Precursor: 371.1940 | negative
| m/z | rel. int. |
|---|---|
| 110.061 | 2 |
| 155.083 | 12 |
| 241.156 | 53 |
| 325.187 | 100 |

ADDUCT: [M+HCOO]-
FORMULA: C15H26N4O4
FRAGMENTS: 325.187 C15H25N4O4-; 241.156 C12H21N2O3-; 155.083 C7H11N2O2-
SMILES: CCC(COC)NC(=O)NC(c1nc(C)no1)C1CCOCC1
INSTRUMENT: Bruker timsTOF Pro 2
COLLISION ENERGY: 20 eV
CCS: 193.8
